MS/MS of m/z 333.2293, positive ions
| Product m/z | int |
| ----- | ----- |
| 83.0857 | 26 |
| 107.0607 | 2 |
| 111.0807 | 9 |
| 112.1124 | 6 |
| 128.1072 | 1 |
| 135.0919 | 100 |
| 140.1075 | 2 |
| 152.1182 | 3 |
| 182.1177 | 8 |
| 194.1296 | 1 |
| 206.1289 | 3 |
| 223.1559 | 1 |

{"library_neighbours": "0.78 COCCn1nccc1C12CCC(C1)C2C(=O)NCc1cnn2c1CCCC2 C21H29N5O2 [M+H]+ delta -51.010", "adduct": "[M+H]+", "formula": "C18H28N4O2", "smiles": "O=C(CCNC(=O)C1CCCCC1)NCc1[nH]nc2c1CCCC2", "instrument": "Bruker timsTOF Pro 2", "collision_energy": "40 eV", "ccs": "184.5"}
